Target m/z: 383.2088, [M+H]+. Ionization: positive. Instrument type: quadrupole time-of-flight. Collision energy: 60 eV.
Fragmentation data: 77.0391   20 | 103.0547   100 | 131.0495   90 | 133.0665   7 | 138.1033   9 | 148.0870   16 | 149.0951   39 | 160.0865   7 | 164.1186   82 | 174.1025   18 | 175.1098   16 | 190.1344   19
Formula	C21H26N4O3
Smiles	CC(C)c1ccnc(N2CCN(C(=O)CCc3ccccc3C(=O)O)CC2)n1
